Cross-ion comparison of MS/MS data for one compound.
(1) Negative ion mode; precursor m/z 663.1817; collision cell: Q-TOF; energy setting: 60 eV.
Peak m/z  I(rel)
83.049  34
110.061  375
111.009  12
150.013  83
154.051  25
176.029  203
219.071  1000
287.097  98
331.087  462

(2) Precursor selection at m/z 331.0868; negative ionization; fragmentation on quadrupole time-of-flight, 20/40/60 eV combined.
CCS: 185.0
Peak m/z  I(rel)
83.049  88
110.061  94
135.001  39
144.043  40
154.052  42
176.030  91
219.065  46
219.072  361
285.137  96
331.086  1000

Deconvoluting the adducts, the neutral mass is 332.0945 from 663.1817 as [2M-H]-, 332.0941 from 331.0868 as [M-H]-.
Formula	C15H16N4O3S
Fragments	from the [2M-H]- precursor, 219.071 C10H11N4S-; 176.029 C8H6N3S-; 150.013 C6H4N3S-; 110.061 C6H8NO-; 83.049 C5H7O-
Smiles	c1nc(N2CCN(C(=O)C3CC3C(=O)O)CC2)c2ccsc2n1
Name	2-(4-{thieno[2,3-d]pyrimidin-4-yl}piperazine-1-carbonyl)cyclopropane-1-carboxylic acid
